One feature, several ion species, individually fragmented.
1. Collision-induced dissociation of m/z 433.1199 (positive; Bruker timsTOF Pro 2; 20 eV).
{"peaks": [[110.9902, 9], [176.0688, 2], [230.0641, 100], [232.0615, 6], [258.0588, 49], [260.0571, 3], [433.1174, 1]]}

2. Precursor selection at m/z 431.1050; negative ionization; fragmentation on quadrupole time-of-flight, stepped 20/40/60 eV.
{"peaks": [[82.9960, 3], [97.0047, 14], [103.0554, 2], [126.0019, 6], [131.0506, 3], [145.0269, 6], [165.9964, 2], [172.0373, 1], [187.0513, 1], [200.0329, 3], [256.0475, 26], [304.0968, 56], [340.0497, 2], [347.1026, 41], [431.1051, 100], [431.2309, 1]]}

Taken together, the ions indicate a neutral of 432.1126 from 433.1199 as [M+H]+; 432.1123 from 431.1050 as [M-H]-.
Q: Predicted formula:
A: C22H19F3N2O2S
Q: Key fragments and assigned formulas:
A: from the [M-H]- precursor, 347.1026 C21H16FN2S-, 145.0269 C7H4F3-, 131.0506 C9H7O-, 126.0019 C5H4NOS-, 82.9960 C4H3S-
Q: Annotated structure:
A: O=C(NC(Cc1ccccc1)C(=O)NCc1cccc(C(F)(F)F)c1)c1cccs1
